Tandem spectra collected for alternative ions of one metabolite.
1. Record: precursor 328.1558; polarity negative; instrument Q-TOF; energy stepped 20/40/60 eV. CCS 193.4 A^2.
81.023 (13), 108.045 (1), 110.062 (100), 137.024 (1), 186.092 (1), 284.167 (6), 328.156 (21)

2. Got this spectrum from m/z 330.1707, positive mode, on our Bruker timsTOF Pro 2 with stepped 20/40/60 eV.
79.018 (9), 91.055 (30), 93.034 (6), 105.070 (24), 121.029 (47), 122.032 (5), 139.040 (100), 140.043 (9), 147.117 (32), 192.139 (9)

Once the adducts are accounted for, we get 329.1631 from 328.1558 as [M-H]-, 329.1634 from 330.1707 as [M+H]+.
1. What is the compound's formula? C19H23NO4
2. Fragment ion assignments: from the [M+H]+ precursor, 147.117 C11H15+; 139.040 C7H7O3+; 121.029 C7H5O2+; 91.055 C7H7+; 79.018 C5H3O+
3. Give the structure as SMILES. CCC(C)C(C(=O)NCc1cc(C(=O)O)c(C)o1)c1ccccc1
